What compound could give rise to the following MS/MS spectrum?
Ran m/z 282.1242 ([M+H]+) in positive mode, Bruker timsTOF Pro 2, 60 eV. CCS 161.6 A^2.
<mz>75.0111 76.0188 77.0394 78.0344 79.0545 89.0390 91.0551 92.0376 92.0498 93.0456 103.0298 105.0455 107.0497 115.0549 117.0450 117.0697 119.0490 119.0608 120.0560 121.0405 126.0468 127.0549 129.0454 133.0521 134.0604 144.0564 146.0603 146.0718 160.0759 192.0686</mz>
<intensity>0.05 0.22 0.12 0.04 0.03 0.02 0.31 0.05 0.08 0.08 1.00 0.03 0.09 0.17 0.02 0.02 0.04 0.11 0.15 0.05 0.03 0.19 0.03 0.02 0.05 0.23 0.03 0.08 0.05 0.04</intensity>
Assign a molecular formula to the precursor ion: C16H16N3O2+. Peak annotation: 144.0564 C8H6N3+; 127.0549 C10H7+; 103.0298 C6H3N2+; 91.0551 C7H7+; 76.0188 C5H2N+. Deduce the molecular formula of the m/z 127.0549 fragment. C10H7+. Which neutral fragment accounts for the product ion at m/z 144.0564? C8H10O2. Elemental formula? C16H15N3O2. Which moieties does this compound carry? phenol; nitrile; benzene ring; pyridine; morpholine. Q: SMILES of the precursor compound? N#Cc1cccc(N2CCOC(c3cccc(O)c3)C2)n1. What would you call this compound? 6-[2-(3-hydroxyphenyl)morpholin-4-yl]pyridine-2-carbonitrile.
